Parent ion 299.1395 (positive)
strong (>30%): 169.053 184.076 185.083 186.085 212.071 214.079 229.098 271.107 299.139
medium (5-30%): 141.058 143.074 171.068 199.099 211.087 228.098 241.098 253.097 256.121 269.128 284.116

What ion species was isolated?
[M+H]+
Which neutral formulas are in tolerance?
C17H18N2O3 (+1.6 ppm), C15H23O4P (-3.9 ppm), C13H22F3O2P (+4.3 ppm), C16H23ClO3 (-4.5 ppm), C9H23ClN6OS (-6.8 ppm); 34 CHNOPSFCl formulas within 10 ppm
Give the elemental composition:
C17H18N2O3
Groups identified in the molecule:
amide; methoxy; benzene ring; pyridine
Best-matching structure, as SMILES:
COc1ccc(-c2cncc(C(=O)NC3CCOC3)c2)cc1
Which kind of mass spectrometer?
Bruker timsTOF Pro 2
CE:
40 eV
Collision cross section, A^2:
180.3
